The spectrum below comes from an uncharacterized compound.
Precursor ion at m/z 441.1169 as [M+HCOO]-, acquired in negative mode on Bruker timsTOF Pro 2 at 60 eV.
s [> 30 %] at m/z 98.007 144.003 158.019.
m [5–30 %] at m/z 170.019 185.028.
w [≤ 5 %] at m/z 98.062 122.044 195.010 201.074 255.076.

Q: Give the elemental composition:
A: C18H22ClFN4OS
Q: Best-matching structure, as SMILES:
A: C1CN(c2ccc(Cl)c(F)c2)CC1NC(=O)NC(C)(C)c1ncc(C)s1
